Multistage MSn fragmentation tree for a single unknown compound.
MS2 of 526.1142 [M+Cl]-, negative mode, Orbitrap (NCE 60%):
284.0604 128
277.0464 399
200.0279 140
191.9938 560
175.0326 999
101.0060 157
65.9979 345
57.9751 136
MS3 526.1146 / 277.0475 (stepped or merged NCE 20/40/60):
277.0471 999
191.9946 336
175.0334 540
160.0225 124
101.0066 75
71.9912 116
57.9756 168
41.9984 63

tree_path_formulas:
C25H25ClN5O2S2-, minus C12H12ClN3O gives C13H13N2OS2-
- Formula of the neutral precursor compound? C25H25N5O2S2
- Please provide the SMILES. CCC(Sc1nc(=O)cc(N)n1CCc1ccccc1)C(=O)Nc1nc(-c2ccccc2)cs1
